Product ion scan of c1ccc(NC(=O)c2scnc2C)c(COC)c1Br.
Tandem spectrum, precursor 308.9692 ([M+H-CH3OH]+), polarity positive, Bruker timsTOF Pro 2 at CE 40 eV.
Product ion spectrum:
strong (>30%): 209.9555 126.0016
medium (5-30%): 131.0357 103.0413 98.0061
CCS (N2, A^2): 154.6
